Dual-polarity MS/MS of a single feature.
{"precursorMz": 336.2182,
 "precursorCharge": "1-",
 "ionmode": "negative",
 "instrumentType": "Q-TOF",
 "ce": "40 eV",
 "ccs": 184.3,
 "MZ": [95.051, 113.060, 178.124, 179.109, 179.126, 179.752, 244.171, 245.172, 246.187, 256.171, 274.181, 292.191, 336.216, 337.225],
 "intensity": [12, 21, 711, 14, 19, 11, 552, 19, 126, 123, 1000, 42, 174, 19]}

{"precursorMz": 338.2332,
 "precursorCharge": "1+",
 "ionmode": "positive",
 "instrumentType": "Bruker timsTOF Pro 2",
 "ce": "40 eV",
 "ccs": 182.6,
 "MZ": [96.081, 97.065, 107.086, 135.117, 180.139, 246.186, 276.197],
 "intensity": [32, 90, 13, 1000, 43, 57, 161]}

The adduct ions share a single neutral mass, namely 337.2255 from 336.2182 as [M-H]-; 337.2259 from 338.2332 as [M+H]+.
Q: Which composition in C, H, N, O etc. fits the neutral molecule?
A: C19H31NO4
Q: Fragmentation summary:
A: from the [M-H]- precursor, 274.181 C17H24NO2-, 256.171 C17H22NO-, 246.187 C16H24NO-, 244.171 C16H22NO-, 178.124 C11H16NO-
Q: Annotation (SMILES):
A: O=C(NCC1(OCCO)CCOCC1)C12CC3CC(CC(C3)C1)C2
